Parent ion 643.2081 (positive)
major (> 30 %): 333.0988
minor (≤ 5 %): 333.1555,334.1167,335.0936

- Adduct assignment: [2M+Na]+
- Chemical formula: C15H19ClN2O3
- Precursor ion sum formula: C30H38Cl2N4NaO6+
- Instrument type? Bruker timsTOF Pro 2
- CE: 40 eV
- CCS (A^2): 246.4
